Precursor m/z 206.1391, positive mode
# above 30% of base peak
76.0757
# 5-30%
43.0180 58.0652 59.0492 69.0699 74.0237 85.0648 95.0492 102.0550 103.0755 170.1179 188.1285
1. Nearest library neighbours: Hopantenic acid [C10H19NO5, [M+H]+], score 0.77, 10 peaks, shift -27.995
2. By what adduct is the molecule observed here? [M+H]+
3. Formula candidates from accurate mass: C9H19NO4 (+2.0 ppm), C10H15N5 (-4.5 ppm)
4. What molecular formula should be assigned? C9H19NO4
5. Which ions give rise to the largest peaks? 188.1285 C9H18NO3+, 102.0550 C4H8NO2+, 76.0757 C3H10NO+, 74.0237 C2H4NO2+, 58.0652 C3H8N+
6. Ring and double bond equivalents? 1
7. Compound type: Fatty Acyls / Fatty amides
8. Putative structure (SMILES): C(O)C(C)(C)C(O)C(=O)NCCCO
9. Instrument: Orbitrap ID-X
10. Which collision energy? NCE 30
